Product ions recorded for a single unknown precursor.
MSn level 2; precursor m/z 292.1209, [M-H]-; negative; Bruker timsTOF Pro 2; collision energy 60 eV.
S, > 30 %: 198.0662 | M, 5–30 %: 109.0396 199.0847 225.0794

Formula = C16H15N5O
Smiles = Cc1cc(Nc2ccc(Oc3ccc(C)nn3)cc2)ncn1
